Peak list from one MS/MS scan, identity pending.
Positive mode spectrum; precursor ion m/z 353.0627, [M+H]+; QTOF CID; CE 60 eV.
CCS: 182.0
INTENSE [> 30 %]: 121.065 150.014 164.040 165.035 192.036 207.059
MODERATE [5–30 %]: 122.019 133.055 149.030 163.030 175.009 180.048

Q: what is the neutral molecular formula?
C15H16N2O4S2
Groups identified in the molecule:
amide; methoxy; benzene ring; thiazole
Structure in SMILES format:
COc1ccc(-c2csc(NC(=O)C3CCS(=O)(=O)C3)n2)cc1
